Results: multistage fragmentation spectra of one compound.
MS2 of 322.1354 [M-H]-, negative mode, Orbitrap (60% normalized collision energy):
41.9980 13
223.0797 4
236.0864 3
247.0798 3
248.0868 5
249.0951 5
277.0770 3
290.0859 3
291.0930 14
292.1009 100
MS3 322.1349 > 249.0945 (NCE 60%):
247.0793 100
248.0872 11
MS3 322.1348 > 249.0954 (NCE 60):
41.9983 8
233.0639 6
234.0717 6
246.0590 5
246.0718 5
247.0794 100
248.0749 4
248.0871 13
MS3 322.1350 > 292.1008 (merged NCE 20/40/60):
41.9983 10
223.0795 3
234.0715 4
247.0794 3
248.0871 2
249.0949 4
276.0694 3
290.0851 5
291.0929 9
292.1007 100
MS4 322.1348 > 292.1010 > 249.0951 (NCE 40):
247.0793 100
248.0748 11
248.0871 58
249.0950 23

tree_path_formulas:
C19H17FN3O- -(C2H5N2O)-> C17H12FN-
C19H17FN3O- -(C2H5N2O)-> C17H12FN-
C19H17FN3O- -(CH4N)-> C18H13FN2O- -(CHNO)-> C17H12FN-
Question: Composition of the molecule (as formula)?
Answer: C19H18FN3O
Question: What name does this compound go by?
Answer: Rucaparib
Question: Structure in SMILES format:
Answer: CNCc1ccc(-c2[nH]c3cc(F)cc4c3c2CCNC4=O)cc1
